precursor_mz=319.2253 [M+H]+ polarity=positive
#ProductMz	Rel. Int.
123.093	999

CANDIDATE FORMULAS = C15H31ClN4O (-1.9 ppm), C16H26N6O (+3.8 ppm), C15H30N2O5 (+8.0 ppm); 13 CHNOPSFCl formulas within 10 ppm
FORMULA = C16H26N6O
FRAGMENTS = 123.093 C7H11N2+
SMILES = Cc1nn(C)c(C)c1CN1CCCC(O)(Cc2nncn2C)C1
NAME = 3-[(4-methyl-4H-1,2,4-triazol-3-yl)methyl]-1-[(1,3,5-trimethyl-1H-pyrazol-4-yl)methyl]piperidin-3-ol
INSTRUMENT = Bruker timsTOF Pro 2
COLLISION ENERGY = 60 eV
